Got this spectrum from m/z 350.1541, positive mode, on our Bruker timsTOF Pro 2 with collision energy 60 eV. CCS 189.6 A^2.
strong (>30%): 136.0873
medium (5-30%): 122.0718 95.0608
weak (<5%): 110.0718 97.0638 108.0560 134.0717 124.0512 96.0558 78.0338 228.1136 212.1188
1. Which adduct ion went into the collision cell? [M+H]+
2. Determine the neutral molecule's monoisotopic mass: 349.1460
3. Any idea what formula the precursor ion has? C17H24N3O3S+
4. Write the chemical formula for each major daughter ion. 136.0873 C7H10N3+, 122.0718 C6H8N3+, 110.0718 C5H8N3+
5. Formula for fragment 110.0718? C5H8N3+
6. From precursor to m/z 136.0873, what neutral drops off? C10H14O3S
7. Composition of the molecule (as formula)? C17H23N3O3S
8. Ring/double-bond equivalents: 8
9. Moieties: sulfone; benzene ring
10. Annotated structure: CC(C)(C)c1ccc(OCc2nnc3n2CCS(=O)(=O)CC3)cc1
